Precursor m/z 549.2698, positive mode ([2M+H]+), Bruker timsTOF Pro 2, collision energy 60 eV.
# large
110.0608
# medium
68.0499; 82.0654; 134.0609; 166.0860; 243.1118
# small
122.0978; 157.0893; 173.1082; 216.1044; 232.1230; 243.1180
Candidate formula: C15H18N2O3. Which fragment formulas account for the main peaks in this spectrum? 166.0860 C9H12NO2+, 134.0609 C8H8NO+, 110.0608 C6H8NO+. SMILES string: C(=O)(OC)c1ccc(NCc2c(C)noc2C)c(C)c1.
